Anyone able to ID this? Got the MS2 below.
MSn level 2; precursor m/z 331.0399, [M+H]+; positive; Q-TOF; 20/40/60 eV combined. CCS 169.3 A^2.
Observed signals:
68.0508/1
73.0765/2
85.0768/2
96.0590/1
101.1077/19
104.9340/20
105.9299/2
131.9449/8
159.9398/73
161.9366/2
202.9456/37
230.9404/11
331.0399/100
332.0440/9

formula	C11H15BrN4O3
smiles	CN(C(=O)Cn1cc(Br)c(=O)[nH]c1=O)C1CCNC1
